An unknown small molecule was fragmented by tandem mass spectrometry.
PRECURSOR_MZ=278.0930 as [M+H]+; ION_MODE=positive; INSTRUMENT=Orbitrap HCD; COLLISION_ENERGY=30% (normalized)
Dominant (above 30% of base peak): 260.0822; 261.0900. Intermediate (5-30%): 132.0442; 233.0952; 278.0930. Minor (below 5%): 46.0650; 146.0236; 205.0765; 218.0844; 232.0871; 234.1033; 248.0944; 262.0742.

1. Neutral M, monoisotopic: 277.0851
2. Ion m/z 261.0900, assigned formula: C16H11N3O+
3. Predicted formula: C16H11N3O2
4. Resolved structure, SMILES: O=Nc1c(-c2c(O)[nH]c3ccccc23)[nH]c2ccccc12
5. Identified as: INDIRUBIN-3'-MONOXIME
